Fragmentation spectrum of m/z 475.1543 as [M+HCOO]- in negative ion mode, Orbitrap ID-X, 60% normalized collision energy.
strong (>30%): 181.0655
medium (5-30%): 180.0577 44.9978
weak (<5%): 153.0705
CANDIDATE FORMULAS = C22H26N2O5S (-0.3 ppm), C16H29Cl2F5N2O (-3.7 ppm), C21H29F2O3PS (+4.2 ppm); 103 CHNOPSFCl formulas within 5 ppm
FORMULA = C22H26N2O5S
RDBE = 11
SMILES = COC1(CNC(=O)C2c3ccccc3Oc3ccccc32)CCN(S(C)(=O)=O)CC1
